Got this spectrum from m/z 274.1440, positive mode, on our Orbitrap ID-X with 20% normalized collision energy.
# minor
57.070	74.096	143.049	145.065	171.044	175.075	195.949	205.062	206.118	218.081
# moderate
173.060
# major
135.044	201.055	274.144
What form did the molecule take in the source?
[M+H]+
Molecular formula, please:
C16H19NO3
Substructures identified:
amide; benzene ring
Give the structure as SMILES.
CC(C)CNC(=O)C=CC=Cc1ccc2c(c1)OCO2
Substance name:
Piperlonguminine
